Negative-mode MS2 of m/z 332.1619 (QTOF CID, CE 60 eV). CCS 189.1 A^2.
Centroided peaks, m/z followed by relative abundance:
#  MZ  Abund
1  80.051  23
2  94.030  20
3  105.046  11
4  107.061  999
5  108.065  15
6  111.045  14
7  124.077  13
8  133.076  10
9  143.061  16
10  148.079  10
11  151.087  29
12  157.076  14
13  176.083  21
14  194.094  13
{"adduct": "[M-H]-", "neutral_mass": "333.1689", "precursor_ion": "C17H22N3O4-", "fragments": "107.061 C6H7N2-", "formula": "C17H23N3O4", "groups": "amide, alcohol, furan, pyrazole", "smiles": "Cc1ccc(CN(CCO)C(=O)c2n[nH]c3c2CC(C)OC3C)o1"}
